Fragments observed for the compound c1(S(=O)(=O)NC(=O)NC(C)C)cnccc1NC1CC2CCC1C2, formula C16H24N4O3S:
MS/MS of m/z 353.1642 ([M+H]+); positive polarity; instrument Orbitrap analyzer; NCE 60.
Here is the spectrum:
LOW ABUNDANCE | 268.1113, 200.0125
LESS ABUNDANT | 157.0065, 67.0541
ABUNDANT | 174.0332, 95.0853
